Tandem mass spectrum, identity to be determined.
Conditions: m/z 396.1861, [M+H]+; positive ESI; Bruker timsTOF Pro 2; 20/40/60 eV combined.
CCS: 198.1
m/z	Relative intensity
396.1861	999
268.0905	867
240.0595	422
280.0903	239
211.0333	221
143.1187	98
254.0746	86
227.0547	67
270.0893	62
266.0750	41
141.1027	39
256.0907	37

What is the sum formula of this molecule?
C21H25N5OS
Best-matching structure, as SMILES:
c1(-c2ccccc2)cc2c(N3CCCN(CC(=O)NCC)CC3)ncnc2s1
